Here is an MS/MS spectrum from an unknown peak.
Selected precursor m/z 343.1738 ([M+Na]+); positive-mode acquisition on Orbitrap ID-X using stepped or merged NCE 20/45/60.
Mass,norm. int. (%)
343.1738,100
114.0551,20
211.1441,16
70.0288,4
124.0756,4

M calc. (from [M+Na]+): 343.1738 - 22.9892 = 320.1846 Da
11 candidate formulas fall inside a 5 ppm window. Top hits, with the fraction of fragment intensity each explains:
C16H24N4O3 -0.8 ppm, 100%
C11H25ClN8O +1.9 ppm, 55%
C10H25N8O2P +2.4 ppm, 100%
C9H21FN10O2 +4.0 ppm, 100%
C13H25FN4O4 -4.4 ppm, 100%
Equal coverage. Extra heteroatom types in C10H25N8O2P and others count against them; C16H24N4O3 stands (-0.8 ppm, RDBE 7).
Annotated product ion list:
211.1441 C11H19N2O2+, loss of C5H5N2NaO
124.0756 C7H10NO+, loss of C9H14N3NaO2
114.0551 C5H8NO2+, loss of C11H16N3NaO
70.0288 C3H4NO+, loss of C13H20N3NaO2
Cleavage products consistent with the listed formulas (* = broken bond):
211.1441 *CC1CCCN(C(=O)N2CCOCC2)C1
124.0756 *CC1CCCN(C(*)=O)C1
114.0551 *C(=O)N1CCOCC1
The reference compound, Cc1cnc(OCC2CCCN(C(=O)N3CCOCC3)C2)nc1, has the formula C16H24N4O3.
